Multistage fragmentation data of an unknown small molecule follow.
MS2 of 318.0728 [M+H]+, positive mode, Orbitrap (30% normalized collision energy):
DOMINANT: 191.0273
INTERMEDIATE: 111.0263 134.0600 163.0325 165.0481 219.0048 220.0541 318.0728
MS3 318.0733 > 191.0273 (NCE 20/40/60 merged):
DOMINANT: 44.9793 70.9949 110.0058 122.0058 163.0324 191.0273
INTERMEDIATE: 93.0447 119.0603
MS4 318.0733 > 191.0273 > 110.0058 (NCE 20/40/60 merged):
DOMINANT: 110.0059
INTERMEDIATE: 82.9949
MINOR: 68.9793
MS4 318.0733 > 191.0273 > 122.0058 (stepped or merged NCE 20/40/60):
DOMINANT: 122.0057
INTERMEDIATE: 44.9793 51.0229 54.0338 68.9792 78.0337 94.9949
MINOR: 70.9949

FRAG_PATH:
C15H16N3OS2+ -(C6H9NS)-> C9H7N2OS+ -(C4H3NO)-> C5H4NS+
1. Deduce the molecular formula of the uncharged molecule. C15H15N3OS2
2. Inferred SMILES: O=C(NCCc1ccsc1)c1sc(-n2cccc2)nc1C
